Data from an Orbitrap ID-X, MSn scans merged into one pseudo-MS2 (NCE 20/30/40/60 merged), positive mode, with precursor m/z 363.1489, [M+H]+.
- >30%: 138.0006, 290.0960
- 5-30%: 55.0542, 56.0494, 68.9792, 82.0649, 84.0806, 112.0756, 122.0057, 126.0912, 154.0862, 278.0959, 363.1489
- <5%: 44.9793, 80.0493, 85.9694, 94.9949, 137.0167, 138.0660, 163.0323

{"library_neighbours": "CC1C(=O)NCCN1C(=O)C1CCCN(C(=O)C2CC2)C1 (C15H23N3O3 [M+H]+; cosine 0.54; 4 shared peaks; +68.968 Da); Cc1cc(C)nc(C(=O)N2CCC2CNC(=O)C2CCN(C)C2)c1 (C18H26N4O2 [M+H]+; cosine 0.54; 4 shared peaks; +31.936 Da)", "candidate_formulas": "C17H28ClO4P (+0.7 ppm), C17H22N4O3S (+1.0 ppm), C16H24ClFN2O4 (+2.1 ppm); 47 CHNOPSFCl formulas within 5 ppm", "formula": "C17H22N4O3S", "name": "N-({5-[5-(1-ACETYLPIPERIDIN-4-YL)-1,2,4-OXADIAZOL-3-YL]THIOPHEN-2-YL}METHYL)PROPANAMIDE", "smiles": "C1CC(c2nc(-c3ccc(CNC(=O)CC)s3)no2)CCN1C(C)=O"}
